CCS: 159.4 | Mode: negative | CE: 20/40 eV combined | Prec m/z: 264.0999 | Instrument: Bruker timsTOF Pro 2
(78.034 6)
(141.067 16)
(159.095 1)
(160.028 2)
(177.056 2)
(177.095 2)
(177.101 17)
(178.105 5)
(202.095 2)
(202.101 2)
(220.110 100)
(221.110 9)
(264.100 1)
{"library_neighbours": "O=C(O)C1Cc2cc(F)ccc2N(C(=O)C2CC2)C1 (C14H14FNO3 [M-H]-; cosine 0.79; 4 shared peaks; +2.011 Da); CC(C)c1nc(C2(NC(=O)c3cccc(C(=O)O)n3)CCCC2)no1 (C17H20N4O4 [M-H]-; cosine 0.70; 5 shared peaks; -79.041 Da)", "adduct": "[M-H]-", "formula": "C12H15N3O4", "fragments": "220.110 C11H14N3O2-, 141.067 C6H9N2O2-, 78.034 C5H4N-", "smiles": "CC(C)C(NC(=O)c1cccc(C(=O)O)n1)C(N)=O", "name": "6-[(1-carbamoyl-2-methylpropyl)carbamoyl]pyridine-2-carboxylic acid"}
